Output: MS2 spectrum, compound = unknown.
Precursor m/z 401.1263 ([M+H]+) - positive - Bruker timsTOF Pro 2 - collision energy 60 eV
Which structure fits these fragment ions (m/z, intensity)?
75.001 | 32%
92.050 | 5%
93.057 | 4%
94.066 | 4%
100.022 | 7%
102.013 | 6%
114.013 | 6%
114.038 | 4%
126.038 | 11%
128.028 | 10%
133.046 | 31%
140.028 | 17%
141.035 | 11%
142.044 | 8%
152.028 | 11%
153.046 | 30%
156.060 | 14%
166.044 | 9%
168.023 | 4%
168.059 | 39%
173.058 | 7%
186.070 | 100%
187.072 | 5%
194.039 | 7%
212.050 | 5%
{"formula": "C17H19F3N4O2S", "smiles": "CC(NC(=O)Nc1nnc(C2CCOCC2)s1)c1cccc(C(F)(F)F)c1"}
